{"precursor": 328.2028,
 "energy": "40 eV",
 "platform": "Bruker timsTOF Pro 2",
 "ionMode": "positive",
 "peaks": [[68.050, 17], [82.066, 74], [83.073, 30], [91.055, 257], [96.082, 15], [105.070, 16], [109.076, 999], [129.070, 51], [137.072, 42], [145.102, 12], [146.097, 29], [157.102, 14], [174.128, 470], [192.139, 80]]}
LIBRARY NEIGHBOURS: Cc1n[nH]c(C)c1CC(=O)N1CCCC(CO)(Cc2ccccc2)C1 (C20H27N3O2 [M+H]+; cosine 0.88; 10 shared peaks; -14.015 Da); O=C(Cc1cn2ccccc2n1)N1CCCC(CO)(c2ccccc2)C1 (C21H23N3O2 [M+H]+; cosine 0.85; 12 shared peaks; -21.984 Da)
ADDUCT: [M+H]+
NEUTRAL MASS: 327.1947
FORMULA: C19H25N3O2
PRECURSOR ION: C19H26N3O2+
SMILES: Cc1n[nH]c(C)c1CC(=O)N1CCCC(CO)(c2ccccc2)C1
